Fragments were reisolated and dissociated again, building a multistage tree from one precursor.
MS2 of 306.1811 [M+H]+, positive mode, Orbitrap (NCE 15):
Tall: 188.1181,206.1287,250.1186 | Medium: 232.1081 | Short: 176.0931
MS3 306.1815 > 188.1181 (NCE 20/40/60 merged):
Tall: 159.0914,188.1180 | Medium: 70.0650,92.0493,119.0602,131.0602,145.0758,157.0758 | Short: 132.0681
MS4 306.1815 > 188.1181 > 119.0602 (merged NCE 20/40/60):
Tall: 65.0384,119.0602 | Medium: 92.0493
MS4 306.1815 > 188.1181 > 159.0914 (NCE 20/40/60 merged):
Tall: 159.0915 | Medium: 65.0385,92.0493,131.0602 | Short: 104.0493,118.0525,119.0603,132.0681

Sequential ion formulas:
C16H24N3O3+ -(C5H10O3)-> C11H14N3+ -(C4H7N)-> C7H7N2+
C16H24N3O3+ -(C5H10O3)-> C11H14N3+ -(CH3N)-> C10H11N2+
1. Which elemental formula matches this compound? C16H23N3O3
2. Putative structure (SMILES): O=C(Nc1ccccc1N)C1CCN(C(=O)OC(C)(C)C)C1
